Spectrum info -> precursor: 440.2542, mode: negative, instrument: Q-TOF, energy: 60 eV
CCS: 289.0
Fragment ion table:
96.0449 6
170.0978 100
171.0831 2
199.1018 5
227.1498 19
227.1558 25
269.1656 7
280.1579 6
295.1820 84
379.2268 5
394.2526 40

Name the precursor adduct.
[M+HCOO]-
Neutral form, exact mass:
395.2573
Precursor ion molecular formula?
C25H34N3O4-
Q: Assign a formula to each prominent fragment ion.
394.2526 C24H32N3O2-, 295.1820 C19H23N2O-, 269.1656 C17H21N2O-, 227.1558 C15H19N2-, 170.0978 C12H12N-, 96.0449 C5H6NO-
What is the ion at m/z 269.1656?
C17H21N2O-
What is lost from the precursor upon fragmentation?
CH2O2 (formic acid from the adduct) to 394.2526
MolecularFormula:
C24H33N3O2
Unsaturation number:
10
Anyone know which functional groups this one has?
amide; lactam; benzene ring; indole; piperidine
Record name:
1-{4-[4-(7-ethyl-1H-indol-3-yl)piperidin-1-yl]-4-oxobutan-2-yl}piperidin-2-one
Give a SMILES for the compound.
CCc1cccc2c(C3CCN(C(=O)CC(C)N4CCCCC4=O)CC3)c[nH]c12
